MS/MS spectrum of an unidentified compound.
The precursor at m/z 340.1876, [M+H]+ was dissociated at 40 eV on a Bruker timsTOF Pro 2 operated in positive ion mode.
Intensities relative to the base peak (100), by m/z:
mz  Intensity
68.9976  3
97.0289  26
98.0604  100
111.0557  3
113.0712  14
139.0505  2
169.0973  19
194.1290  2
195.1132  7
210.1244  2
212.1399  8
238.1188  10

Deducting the [M+H]+ adduct from the precursor gives 340.1876 - 1.0073 = 339.1803 Da.
31 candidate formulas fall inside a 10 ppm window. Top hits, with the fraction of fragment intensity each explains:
C16H25N3O5 +2.7 ppm, 100%
C14H22FN7O2 -4.7 ppm, 100%
C15H26N5O2P -6.2 ppm, 95%
Equal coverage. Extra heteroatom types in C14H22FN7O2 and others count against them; C16H25N3O5 stands (+2.7 ppm, RDBE 6).
Observed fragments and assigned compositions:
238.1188 C11H16N3O3+, loss of C5H10O2
169.0973 C8H13N2O2+, loss of C8H13NO3
113.0712 C5H9N2O+, loss of C11H17NO4
98.0604 C5H8NO+, loss of C11H18N2O4
97.0289 C5H5O2+, loss of C11H21N3O3
The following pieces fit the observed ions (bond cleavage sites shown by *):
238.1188 *C(=O)N1CCN(C(=O)C(=O)N2CCCC2)CC1
98.0604 *C(=O)N1CCCC1
97.0289 *C(=O)C(CC)C(*)=O
This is methyl 2-{4-[2-oxo-2-(pyrrolidin-1-yl)acetyl]piperazine-1-carbonyl}butanoate (C16H25N3O5): CCC(C(=O)OC)C(=O)N1CCN(C(=O)C(=O)N2CCCC2)CC1
